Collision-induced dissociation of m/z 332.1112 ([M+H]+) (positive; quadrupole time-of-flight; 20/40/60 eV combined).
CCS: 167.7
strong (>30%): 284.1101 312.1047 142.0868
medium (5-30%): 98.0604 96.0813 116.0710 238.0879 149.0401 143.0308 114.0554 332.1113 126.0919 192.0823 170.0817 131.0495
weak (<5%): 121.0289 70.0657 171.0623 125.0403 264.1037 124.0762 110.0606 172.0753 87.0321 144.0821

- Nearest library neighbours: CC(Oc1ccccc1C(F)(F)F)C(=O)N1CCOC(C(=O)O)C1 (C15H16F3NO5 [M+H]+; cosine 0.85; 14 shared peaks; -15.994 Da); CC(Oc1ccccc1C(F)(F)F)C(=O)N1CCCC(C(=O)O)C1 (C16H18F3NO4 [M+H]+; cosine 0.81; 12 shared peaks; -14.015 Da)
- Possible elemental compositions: C8H16F3N7O2S (+0.3 ppm), C15H16F3NO4 (+2.4 ppm), C13H14ClN9 (-6.5 ppm), C12H20F3NO4S (-7.8 ppm); 65 CHNOPSFCl formulas within 10 ppm
- Molecular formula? C15H16F3NO4
- Exercise: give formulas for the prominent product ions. 312.1047 C15H16F2NO4+; 142.0868 C7H12NO2+; 116.0710 C5H10NO2+; 98.0604 C5H8NO+; 96.0813 C6H10N+
- Can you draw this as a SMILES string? CC(Oc1ccccc1C(F)(F)F)C(=O)N1CCC(C(=O)O)C1
